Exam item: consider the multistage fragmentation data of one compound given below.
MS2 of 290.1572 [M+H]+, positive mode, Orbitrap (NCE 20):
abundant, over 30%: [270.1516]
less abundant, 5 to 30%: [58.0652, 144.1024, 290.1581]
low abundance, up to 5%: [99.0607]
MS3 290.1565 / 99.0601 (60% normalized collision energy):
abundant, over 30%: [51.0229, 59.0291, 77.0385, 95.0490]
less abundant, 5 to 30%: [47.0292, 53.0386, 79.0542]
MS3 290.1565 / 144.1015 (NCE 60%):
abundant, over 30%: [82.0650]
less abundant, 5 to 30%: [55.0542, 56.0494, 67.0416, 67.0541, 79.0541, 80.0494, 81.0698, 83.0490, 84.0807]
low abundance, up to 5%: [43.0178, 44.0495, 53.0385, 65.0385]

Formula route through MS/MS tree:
C14H22F2NO3+, minus C8H14FNO3 gives C6H8F+
C14H22F2NO3+, minus C7H8F2O gives C7H14NO2+
{"formula": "C14H21F2NO3", "smiles": "C1(C(=O)N2CCC(CC(=O)O)CC2)CCC(F)(F)CC1"}
